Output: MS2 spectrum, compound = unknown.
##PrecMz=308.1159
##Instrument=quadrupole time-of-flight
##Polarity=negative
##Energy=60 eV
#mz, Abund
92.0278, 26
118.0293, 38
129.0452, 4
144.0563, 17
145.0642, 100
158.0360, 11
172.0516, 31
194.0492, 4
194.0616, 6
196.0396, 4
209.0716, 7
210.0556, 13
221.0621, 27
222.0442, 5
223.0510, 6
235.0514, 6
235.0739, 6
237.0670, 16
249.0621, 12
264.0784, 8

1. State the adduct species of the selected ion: [M-H]-
2. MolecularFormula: C16H15N5O2
3. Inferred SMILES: COc1ccc(C(=O)Nc2ccc(-n3cnnn3)c(C)c2)cc1
